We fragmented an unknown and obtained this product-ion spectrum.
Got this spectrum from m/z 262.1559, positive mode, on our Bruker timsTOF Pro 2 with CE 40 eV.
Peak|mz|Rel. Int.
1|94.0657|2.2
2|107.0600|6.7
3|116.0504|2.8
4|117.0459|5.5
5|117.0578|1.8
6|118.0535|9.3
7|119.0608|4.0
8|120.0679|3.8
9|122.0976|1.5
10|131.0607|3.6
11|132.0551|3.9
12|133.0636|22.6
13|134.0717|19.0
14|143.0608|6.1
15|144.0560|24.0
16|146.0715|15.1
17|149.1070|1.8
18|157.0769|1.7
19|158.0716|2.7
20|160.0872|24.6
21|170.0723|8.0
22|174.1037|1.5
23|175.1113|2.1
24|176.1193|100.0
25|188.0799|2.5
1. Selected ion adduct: [M+H]+
2. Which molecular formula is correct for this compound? C14H19N3O2
3. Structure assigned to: N-[5-cyano-2-(propylamino)phenyl]-2-methoxypropanamide
4. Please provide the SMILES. CCCNc1ccc(C#N)cc1NC(=O)C(C)OC
